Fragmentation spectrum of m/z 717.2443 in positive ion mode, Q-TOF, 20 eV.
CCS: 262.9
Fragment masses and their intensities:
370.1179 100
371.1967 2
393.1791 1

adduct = [2M+Na]+
neutral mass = 347.1281
formula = C17H18FN3O4
rdbe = 10
